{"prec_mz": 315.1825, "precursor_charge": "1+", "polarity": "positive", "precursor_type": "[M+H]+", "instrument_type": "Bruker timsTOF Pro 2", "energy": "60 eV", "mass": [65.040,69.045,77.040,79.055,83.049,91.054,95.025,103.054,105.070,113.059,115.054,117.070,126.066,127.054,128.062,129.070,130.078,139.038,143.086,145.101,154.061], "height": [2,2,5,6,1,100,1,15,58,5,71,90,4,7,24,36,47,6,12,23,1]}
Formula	C17H22N4O2
Precursor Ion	C17H23N4O2+
Fragments	117.070 C9H9+; 115.054 C9H7+; 91.054 C7H7+
Diagnostic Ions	91.054 = benzyl/tropylium
Smiles	COc1nn(C)cc1NC(=O)NC1CCCc2ccccc2C1
